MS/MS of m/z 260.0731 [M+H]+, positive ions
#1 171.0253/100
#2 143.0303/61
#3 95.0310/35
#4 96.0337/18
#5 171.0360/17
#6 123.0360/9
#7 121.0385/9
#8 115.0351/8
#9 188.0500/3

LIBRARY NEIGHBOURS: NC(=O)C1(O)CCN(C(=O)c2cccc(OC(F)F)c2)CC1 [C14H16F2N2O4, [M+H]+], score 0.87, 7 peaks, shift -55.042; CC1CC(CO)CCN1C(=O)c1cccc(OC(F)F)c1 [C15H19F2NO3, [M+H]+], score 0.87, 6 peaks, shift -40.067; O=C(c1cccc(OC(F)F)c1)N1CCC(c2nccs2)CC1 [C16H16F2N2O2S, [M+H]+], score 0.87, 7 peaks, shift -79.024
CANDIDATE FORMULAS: C11H11F2NO4 (+0.8 ppm), C8H18ClNO4S (+5.1 ppm), C8H19Cl2N3S (-7.1 ppm), C9H8F3N5O (-8.8 ppm); 27 CHNOPSFCl formulas within 10 ppm
FORMULA: C11H11F2NO4
SMILES: O=C(O)CCNC(=O)c1cccc(OC(F)F)c1
INSTRUMENT: Bruker timsTOF Pro 2
COLLISION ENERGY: 40 eV
